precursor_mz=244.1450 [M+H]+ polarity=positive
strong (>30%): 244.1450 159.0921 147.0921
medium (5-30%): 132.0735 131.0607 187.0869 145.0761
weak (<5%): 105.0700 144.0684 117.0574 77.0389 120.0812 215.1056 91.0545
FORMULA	C14H17N3O
FRAGMENTS	187.0869 C11H11N2O+, 159.0921 C10H11N2+, 147.0921 C9H11N2+, 145.0761 C9H9N2+, 131.0607 C8H7N2+
SMILES	c1(C)cc2ncn(CC(=O)NC3CC3)c2cc1C
INSTRUMENT	Bruker timsTOF Pro 2
COLLISION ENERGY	stepped 20/40/60 eV
CCS	159.4
